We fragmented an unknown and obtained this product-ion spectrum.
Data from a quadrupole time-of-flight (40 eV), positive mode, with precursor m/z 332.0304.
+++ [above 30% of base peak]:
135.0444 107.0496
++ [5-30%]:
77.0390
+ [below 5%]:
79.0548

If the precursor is [M+H]+, then M = 332.0304 - 1.0073 = 331.0231 Da.
For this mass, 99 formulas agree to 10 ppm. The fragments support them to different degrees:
C8H7F2N9S2 -0.8 ppm, 100%
C9H6F5N3O5 +1.1 ppm, 100%
C11H11Cl2N5O3 -2.3 ppm, 100%
C14H9ClF3NO3 +2.5 ppm, 100%
C14H6FN3O6 -2.8 ppm, 100%
Fragment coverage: C14H9ClF3NO3 equals C8H7F2N9S2. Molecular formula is C14H9ClF3NO3 (+2.5 ppm, RDBE 9).
Formulas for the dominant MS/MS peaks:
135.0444 C8H7O2+, loss of C6H3ClF3NO
107.0496 C7H7O+, loss of C7H3ClF3NO2
77.0390 C6H5+, loss of C8H5ClF3NO3; phenyl
Which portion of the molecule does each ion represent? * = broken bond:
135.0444 *Cc1ccc(C(=O)O)cc1
107.0496 *C(=O)c1ccc(*)cc1
77.0390 *c1ccc(*)cc1
Formula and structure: C14H9ClF3NO3; O=C(O)c1ccc(Cn2cc(C(F)(F)F)cc(Cl)c2=O)cc1
